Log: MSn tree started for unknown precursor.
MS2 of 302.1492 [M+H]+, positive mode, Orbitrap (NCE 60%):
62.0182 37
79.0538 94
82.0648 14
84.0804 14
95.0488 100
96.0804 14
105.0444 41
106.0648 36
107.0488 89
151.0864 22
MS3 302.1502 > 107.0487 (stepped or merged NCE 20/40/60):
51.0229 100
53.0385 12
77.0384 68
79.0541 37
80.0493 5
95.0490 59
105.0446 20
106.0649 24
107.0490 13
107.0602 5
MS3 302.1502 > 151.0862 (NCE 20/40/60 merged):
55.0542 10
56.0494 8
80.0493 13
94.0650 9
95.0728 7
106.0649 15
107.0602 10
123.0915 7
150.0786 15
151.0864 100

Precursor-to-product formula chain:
C16H20N3O3+ -(C9H13N3O2)-> C7H7O+
C16H20N3O3+ -(C8H9NO2)-> C8H11N2O+
Q: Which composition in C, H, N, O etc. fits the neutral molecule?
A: C16H19N3O3
Q: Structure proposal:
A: O(CC(=O)N1CCC(c2cc(N)on2)CC1)c1ccccc1
Q: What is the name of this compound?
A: 1-[4-(5-AMINO-1,2-OXAZOL-3-YL)PIPERIDIN-1-YL]-2-PHENOXYETHAN-1-ONE
